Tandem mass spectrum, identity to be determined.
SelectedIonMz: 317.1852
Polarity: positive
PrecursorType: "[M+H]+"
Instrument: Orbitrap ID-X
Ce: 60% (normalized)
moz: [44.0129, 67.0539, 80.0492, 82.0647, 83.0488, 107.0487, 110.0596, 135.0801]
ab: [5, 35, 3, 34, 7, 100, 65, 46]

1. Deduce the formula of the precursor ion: C18H25N2O3+
2. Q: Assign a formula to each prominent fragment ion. 135.0801 C9H11O+, 110.0596 C6H8NO+, 107.0487 C7H7O+, 83.0488 C5H7O+, 82.0647 C5H8N+, 80.0492 C5H6N+, 67.0539 C5H7+, 44.0129 CH2NO+
3. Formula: C18H24N2O3
4. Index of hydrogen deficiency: 8
5. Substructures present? amide, tertiary amine, benzene ring, furan
6. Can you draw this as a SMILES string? CCOc1ccc(CC(=O)NCC(c2ccco2)N(C)C)cc1
